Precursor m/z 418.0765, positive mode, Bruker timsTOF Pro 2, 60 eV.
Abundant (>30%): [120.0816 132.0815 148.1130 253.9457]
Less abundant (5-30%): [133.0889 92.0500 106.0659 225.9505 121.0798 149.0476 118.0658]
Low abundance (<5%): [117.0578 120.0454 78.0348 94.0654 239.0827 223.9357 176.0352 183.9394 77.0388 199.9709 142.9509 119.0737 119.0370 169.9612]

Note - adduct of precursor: [M+H]+
Which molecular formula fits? C19H20BrN3O3
Label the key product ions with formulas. 253.9457 C9H5BrNO3+, 148.1130 C10H14N+, 133.0889 C9H11N+, 132.0815 C9H10N+, 120.0816 C8H10N+
Index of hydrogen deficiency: 11
Identify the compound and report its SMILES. CC(C)C(CNC(=O)c1cc2c(cc1Br)NC(=O)CO2)c1cccnc1
